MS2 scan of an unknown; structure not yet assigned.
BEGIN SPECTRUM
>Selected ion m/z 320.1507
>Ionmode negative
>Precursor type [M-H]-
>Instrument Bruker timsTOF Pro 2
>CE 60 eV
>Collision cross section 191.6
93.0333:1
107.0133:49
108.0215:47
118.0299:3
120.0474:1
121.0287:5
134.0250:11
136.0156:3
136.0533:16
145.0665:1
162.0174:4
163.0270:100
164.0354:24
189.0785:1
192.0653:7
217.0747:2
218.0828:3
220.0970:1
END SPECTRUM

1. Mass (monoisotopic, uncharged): 321.1576
2. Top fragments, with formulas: 192.0653 C10H10NO3-; 136.0533 C8H8O2-; 121.0287 C7H5O2-
3. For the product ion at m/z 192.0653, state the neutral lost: C7H12O2
4. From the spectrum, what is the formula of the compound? C17H23NO5
5. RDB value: 7
6. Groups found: carboxylic acid, amide, benzene ring, pyrrolidine
7. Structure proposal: C1(C)(C(=O)O)CCN(C(=O)c2ccc(OCC)c(OCC)c2)C1
